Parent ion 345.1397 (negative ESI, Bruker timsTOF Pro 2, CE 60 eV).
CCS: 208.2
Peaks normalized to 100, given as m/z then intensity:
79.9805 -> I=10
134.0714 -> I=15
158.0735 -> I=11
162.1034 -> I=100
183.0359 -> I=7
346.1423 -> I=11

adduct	[M-H]-
formula	C17H22N4O2S
smiles	Cc1nc2c(c(NCc3ccc(S(N)(=O)=O)c(C)c3)n1)CCCC2
name	2-methyl-4-{[(2-methyl-5,6,7,8-tetrahydroquinazolin-4-yl)amino]methyl}benzene-1-sulfonamide
